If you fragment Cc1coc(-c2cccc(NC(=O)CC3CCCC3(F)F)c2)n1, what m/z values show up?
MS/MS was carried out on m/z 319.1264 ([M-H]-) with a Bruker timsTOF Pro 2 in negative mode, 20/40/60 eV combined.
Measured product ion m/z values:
mass | relative abundance | label
---: | ---: | ---:
117.046 | 7 | 
125.040 | 8 | 
173.072 | 22 | C10H9N2O-
195.056 | 2 | C12H7N2O-
251.089 | 18 | 
279.115 | 48 | C17H15N2O2-
299.121 | 100 | C17H16FN2O2-
319.127 | 9 | C17H17F2N2O2-
Collision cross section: 182.0
